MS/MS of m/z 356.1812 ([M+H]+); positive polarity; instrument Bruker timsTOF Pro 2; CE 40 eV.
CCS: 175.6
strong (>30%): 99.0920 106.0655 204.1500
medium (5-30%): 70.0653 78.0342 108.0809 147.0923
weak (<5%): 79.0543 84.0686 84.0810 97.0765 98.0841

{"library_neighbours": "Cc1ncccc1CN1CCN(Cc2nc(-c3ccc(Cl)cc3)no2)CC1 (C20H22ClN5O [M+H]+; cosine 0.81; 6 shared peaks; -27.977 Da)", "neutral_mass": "355.1732", "candidate_formulas": "C14H27F2N3O3S (-0.6 ppm), C12H21F4N7O (-1.3 ppm), C15H20F3N7 (+2.0 ppm), C19H24F3NO2 (-5.6 ppm); 45 CHNOPSFCl formulas within 10 ppm", "formula": "C15H20F3N7", "smiles": "c1ccncc1C(C)N1CCN(Cc2nnnn2CC(F)(F)F)CC1"}
